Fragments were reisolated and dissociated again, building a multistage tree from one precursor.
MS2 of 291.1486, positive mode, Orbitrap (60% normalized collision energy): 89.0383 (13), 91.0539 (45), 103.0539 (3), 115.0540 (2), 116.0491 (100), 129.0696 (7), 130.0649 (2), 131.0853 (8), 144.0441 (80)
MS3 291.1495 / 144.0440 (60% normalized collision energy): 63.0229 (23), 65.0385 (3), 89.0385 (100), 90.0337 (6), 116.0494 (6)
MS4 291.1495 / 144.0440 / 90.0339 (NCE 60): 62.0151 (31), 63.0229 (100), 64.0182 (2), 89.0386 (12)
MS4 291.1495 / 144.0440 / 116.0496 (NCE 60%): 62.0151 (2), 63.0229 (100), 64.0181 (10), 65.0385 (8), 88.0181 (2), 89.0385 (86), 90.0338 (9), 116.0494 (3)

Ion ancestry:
C19H19N2O+, minus C10H13N gives C9H6NO+, minus C3H2O gives C6H4N+
C19H19N2O+, minus C10H13N gives C9H6NO+, minus CO gives C8H6N+
1. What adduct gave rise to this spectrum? [M+H]+
2. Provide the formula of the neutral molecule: C19H18N2O
3. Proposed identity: 2-methyl-3-(3-phenylpyrrolidine-1-carbonyl)benzonitrile
4. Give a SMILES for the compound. Cc1c(C#N)cccc1C(=O)N1CCC(c2ccccc2)C1
